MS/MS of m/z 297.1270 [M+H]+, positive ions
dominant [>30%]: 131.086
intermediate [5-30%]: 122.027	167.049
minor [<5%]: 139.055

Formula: C14H20N2O3S
Precursor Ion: C14H21N2O3S+
Groups: amide, sulfonamide, benzene ring
Smiles: CC(NS(C)(=O)=O)C(=O)NC1c2ccccc2CC1C
Instrument: Bruker timsTOF Pro 2
Collision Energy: 20 eV
Ccs: 167.0
